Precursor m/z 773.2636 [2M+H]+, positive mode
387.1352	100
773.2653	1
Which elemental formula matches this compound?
C20H19FN2O5
MS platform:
Bruker timsTOF Pro 2
Energy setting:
20 eV
Collision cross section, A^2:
266.9
